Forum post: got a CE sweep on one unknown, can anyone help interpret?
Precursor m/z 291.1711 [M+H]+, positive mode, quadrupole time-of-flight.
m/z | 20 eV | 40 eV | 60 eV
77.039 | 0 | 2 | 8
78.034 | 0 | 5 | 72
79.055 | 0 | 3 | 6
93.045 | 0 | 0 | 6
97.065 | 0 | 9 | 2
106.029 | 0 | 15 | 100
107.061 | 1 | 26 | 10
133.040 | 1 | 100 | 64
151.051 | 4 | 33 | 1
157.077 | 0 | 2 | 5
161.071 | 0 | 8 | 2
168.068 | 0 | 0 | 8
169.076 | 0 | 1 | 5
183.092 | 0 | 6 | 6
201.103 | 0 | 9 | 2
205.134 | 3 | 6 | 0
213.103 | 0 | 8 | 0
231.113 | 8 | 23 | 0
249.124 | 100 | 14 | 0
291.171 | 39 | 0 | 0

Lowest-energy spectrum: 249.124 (C13H17N2O3+) on top. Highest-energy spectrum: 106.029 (C6H4NO+) on top.
1. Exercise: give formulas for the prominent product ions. 249.124 C13H17N2O3+; 231.113 C13H15N2O2+; 151.051 C7H7N2O2+; 133.040 C7H5N2O+; 107.061 C6H7N2+; 106.029 C6H4NO+; 78.034 C5H4N+
2. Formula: C16H22N2O3
3. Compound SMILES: CC(C)OC(=O)c1cccnc1N1CCC2(CCOC2)C1
